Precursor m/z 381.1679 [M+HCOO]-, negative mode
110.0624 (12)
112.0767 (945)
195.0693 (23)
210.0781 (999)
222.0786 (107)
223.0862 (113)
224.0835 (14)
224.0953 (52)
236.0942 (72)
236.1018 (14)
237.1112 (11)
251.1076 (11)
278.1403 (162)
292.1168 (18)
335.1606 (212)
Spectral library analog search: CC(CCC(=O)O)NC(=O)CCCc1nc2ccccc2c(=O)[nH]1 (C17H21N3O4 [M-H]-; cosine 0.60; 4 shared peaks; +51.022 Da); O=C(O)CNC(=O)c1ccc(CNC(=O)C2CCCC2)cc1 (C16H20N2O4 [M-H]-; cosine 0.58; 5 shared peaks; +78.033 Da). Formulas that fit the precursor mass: C18H20N6O (-0.5 ppm), C16H30FO2PS (+2.6 ppm), C10H24F4N6S (-6.6 ppm), C12H22F2N6O3 (-7.3 ppm), C10H21FN8O4 (+8.1 ppm); 39 CHNOPSFCl formulas within 10 ppm. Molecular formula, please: C18H20N6O. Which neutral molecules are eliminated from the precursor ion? CH2O2 (formic acid from the adduct) to 335.1606. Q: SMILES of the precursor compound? CNC(=O)C1(C)CCN(c2cc(-c3ccccc3)nc3ncnn23)C1. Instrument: Bruker timsTOF Pro 2. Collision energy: 40 eV. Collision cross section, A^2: 191.4.
